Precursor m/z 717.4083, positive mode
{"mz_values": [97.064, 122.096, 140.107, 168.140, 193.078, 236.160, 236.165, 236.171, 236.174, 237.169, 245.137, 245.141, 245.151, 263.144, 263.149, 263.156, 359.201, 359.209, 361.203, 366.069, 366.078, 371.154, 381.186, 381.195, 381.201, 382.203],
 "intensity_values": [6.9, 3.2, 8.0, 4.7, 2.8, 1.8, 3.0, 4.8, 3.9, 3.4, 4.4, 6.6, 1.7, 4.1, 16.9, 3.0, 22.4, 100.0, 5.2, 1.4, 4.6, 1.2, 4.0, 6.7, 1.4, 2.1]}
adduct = [2M+H]+
neutral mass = 358.2005
formula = C19H26N4O3
rdbe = 9
smiles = CC1(C)CN(C(=O)C2CC2(C)C)CC2(CN(C(=O)c3cnccn3)C2)O1
instrument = Bruker timsTOF Pro 2
collision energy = 40 eV
ccs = 257.6
